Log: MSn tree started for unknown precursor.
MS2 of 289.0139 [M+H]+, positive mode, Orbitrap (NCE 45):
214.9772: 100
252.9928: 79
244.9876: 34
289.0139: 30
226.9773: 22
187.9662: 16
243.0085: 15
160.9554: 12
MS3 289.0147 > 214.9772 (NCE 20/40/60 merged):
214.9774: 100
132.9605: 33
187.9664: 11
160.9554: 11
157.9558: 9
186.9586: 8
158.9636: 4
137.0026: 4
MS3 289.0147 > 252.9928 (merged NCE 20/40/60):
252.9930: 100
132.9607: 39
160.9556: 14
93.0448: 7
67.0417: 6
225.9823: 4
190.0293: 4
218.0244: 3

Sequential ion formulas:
C11H11Cl2N2O3+ -(C3H6O2)-> C8H5Cl2N2O+
C11H11Cl2N2O3+ -(H4O2)-> C11H7Cl2N2O+
- What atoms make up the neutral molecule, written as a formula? C11H10Cl2N2O3
- SMILES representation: OC1CN(c2nc3cc(Cl)cc(Cl)c3o2)CC1O
- What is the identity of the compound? 1-(5,7-dichloro-1,3-benzoxazol-2-yl)pyrrolidine-3,4-diol
